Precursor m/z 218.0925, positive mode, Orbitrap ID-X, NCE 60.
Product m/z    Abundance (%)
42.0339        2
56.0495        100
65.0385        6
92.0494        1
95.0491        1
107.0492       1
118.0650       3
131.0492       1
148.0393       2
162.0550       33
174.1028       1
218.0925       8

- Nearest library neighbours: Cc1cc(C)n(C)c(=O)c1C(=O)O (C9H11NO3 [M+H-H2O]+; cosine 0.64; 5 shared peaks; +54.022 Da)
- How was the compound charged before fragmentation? [M+H]+
- Which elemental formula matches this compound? C11H11N3O2
- Structure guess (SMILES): Cn1c(C)nnc1-c1ccc(C(=O)O)cc1
